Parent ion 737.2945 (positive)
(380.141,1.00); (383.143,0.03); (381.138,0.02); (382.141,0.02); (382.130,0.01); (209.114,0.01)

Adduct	[2M+Na]+
Formula	C19H23N3O2S
Precursor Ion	C38H46N6NaO4S2+
Instrument	Bruker timsTOF Pro 2
Collision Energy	40 eV
